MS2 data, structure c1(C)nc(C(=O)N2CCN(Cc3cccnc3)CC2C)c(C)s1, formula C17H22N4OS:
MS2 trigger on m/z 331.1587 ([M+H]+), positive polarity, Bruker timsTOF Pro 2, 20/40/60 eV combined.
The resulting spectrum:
mass/charge | rel. int. | Annotation
---: | ---: | ---:
70.9960 | 10 | 
92.0504 | 13 | C6H6N+
94.0660 | 46 | C6H8N+
97.0768 | 2 | C5H9N2+
98.0848 | 6 | C5H10N2+
98.9907 | 24 | 
112.0221 | 3 | C5H6NS+
139.0333 | 10 | C6H7N2S+
140.0172 | 100 | C6H6NOS+
158.0276 | 2 | 
183.0596 | 10 | C8H11N2OS+
197.0750 | 5 | C9H13N2OS+
238.1017 | 72 | C11H16N3OS+
274.1018 | 10 | C14H16N3OS+
288.1182 | 3 | C15H18N3OS+
331.1597 | 40 | C17H23N4OS+
CCS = 175.0
